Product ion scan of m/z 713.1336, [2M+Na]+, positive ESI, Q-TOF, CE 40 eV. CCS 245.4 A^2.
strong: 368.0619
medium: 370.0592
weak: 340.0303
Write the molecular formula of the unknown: C15H15N5OS2
